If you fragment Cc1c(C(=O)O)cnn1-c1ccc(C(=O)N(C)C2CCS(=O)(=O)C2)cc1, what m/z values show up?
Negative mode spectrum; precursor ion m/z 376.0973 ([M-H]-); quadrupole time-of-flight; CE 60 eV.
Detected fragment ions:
63.963 11%
92.051 100%
149.072 36%
155.059 8%
156.067 5%
156.071 10%
157.077 23%
175.088 23%
